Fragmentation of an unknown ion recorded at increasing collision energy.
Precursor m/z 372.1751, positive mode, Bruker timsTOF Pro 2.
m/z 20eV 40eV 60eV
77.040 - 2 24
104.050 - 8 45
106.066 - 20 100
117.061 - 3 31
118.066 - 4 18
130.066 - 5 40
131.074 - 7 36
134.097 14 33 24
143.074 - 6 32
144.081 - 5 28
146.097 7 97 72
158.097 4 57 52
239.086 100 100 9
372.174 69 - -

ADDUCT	[M+H]+
FRAGMENTS	158.097 C11H12N+; 146.097 C10H12N+; 144.081 C10H10N+; 143.074 C10H9N+; 134.097 C9H12N+; 131.074 C9H9N+; 130.066 C9H8N+; 118.066 C8H8N+
FORMULA	C20H25N3O2S
SMILES	O=S(=O)(NCC1CCN(c2ccccc2)C1)N1CCc2ccccc2C1
